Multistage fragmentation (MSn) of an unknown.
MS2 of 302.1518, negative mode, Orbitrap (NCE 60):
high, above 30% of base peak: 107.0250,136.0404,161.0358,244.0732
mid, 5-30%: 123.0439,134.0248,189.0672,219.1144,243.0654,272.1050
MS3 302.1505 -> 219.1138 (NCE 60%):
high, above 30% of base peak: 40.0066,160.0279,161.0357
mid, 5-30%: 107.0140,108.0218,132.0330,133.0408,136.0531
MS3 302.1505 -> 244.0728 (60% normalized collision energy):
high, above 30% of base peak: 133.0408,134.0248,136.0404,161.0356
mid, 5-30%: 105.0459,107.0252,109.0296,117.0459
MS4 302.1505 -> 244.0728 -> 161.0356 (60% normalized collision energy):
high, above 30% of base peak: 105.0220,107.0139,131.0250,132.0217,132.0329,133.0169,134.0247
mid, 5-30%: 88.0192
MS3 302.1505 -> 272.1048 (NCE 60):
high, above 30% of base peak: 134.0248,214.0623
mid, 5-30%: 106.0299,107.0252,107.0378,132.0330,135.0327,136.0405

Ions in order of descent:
C16H20N3O3- -(C4H10)-> C12H10N3O3-
C16H20N3O3- -(C2H6)-> C14H14N3O3-
1. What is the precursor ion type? [M-H]-
2. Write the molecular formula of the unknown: C16H21N3O3
3. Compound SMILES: O(CC)c1cc(CNc2nc(=O)cc(C)[nH]2)ccc1OCC
